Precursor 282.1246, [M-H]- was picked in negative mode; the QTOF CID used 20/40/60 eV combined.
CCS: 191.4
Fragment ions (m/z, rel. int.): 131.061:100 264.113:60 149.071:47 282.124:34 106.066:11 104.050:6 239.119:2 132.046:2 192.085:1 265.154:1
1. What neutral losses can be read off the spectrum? H2O (water) to 264.113
2. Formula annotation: C16H17N3O2
3. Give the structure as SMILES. Cc1cccc(NC(=O)CCc2ccncc2)c1C(N)=O
